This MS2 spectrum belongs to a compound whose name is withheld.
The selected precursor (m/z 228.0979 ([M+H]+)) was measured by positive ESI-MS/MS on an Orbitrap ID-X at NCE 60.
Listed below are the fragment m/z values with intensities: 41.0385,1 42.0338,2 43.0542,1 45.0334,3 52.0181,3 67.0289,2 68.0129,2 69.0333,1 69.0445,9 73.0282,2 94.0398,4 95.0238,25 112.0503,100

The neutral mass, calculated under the [M+H]+ assumption, is 228.0979 - 1.0073 = 227.0906 Da.
Even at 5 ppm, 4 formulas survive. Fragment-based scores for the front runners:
C9H13N3O4 +0.1 ppm, 100%
C7H15F2N3OS +1.0 ppm, 12%
C9H19ClFNS -2.0 ppm, 3%
C6H14FN3O5 -5.0 ppm, 6%
Checked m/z 73.0282 again - fits C3H5O2+ under C9H13N3O4, nothing fits under C7H15F2N3OS.
The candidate C9H13N3O4 wins on explained fragment intensity; error +0.1 ppm, RDBE 5.
Observed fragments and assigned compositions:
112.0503 C4H6N3O+, loss of C5H8O3
95.0238 C4H3N2O+, loss of C5H11NO3
94.0398 C4H4N3+, loss of C5H10O4
69.0445 C3H5N2+, loss of C6H9NO4
45.0334 C2H5O+, loss of C7H9N3O3
Parts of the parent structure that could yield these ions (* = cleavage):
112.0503 *n1ccc(N)nc1=O
95.0238 *c1ccn(*)c(=O)n1
With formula C9H13N3O4, the structure that explains the spectrum is Nc1ccn(C2CC(O)C(CO)O2)c(=O)n1.
